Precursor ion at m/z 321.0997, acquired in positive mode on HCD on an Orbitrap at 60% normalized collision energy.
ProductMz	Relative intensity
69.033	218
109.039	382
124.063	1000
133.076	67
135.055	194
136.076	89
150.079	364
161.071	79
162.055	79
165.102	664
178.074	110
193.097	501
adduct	[M+H]+
neutral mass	320.0928
fragments	193.097 C10H13N2O2+; 165.102 C9H13N2O+; 124.063 C6H8N2O+
formula	C16H17ClN2O3
rdbe	9
smiles	c1(OC)ccc(NC(=O)C(C)(C)Oc2ccc(Cl)cc2)cn1
